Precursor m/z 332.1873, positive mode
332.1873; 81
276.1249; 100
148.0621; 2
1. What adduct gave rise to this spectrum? [M+H]+
2. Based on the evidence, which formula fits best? C20H21N5
3. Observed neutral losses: C4H8 (butene) to 276.1249
4. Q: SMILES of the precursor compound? CC(C)(C)n1nc(Cc2cccc3ccccc23)c2c(N)ncnc21
5. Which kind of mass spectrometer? Orbitrap ID-X
6. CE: NCE 20%
